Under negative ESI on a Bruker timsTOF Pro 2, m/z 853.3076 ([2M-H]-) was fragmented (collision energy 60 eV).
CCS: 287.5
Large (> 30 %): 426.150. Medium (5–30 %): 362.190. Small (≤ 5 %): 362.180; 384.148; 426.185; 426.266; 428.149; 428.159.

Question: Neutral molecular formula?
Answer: C22H25N3O4S
